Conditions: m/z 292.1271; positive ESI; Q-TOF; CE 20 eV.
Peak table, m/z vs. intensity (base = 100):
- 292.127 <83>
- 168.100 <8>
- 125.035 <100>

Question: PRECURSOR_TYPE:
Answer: [M+H]+
Question: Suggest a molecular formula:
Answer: C12H16F3N3O2
Question: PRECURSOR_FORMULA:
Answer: C12H17F3N3O2+
Question: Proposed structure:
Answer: Cn1cc(C(=O)N2CCCC(CC(F)(F)F)C2)[nH]c1=O
